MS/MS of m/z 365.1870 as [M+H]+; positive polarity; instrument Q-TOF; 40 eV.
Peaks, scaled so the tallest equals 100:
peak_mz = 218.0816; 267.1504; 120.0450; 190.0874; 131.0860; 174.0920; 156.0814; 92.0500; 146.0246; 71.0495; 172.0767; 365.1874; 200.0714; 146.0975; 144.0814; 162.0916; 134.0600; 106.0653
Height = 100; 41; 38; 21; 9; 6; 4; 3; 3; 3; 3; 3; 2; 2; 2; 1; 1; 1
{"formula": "C22H24N2O3", "smiles": "Cc1cccc2c1CCN(C(=O)c1cccc(NC(=O)C3CCCO3)c1)C2"}
